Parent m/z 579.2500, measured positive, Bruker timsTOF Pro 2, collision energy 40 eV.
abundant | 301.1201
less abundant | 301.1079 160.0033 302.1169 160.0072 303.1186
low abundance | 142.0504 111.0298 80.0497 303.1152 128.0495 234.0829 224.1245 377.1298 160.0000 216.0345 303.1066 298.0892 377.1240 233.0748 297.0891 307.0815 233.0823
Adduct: [2M+Na]+
Formula: C11H22N2O4S
Fragments: 160.0072 C5H6NO3S+, 80.0497 C5H6N+
Smiles: CCC1CCN(S(=O)(=O)N(C)C(C)C(=O)O)CC1
